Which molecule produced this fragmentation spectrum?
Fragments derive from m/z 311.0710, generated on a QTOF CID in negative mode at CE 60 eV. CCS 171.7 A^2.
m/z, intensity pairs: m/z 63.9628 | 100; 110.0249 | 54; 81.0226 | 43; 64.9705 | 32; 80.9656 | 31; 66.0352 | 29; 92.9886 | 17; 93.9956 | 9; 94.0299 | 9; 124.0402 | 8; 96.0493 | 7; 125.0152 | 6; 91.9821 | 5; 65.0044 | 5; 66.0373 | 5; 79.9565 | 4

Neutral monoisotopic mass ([M-H]-): 311.0710 + 1.0073 = 312.0783 Da
Candidates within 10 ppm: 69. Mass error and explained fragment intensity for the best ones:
C13H16N2O5S +0.9 ppm, 100%
C11H18F2N2O2S2 +1.6 ppm, 90%
C10H17FN2O6S -2.8 ppm, 100%
C8H17ClN6O3S +3.7 ppm, 98%
Rather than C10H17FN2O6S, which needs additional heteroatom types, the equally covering C13H16N2O5S is selected (+0.9 ppm, RDBE 7).
Can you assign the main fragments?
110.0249 C5H4NO2-, loss of C8H11NO3S
93.9956 CH4NO2S-, loss of C12H11NO3
92.9886 CH3NO2S-, loss of C12H12NO3
81.0226 C4H3NO-, loss of C9H12NO4S
66.0352 C4H4N-, loss of C9H11NO5S
64.9705 HO2S-, loss of C13H14N2O3
63.9628 O2S-, loss of C13H15N2O3
It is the C13H16N2O5S compound drawn as c1ccc(CC(C)NC(=O)c2ccc(S(=O)(=O)NC)o2)o1.
